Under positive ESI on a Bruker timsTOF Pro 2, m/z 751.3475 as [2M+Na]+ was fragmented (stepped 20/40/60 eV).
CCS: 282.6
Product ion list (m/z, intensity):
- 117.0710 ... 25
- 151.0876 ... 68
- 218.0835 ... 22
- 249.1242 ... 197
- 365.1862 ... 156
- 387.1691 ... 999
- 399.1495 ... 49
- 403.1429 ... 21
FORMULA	C22H24N2O3
PRECURSOR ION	C44H48N4NaO6+
FRAGMENTS	387.1691 C22H24N2NaO3+, 151.0876 C8H11N2O+
RDBE	12
SMILES	CN(C(=O)c1cccc(NC(=O)C2CCCO2)c1)C1CCc2ccccc21
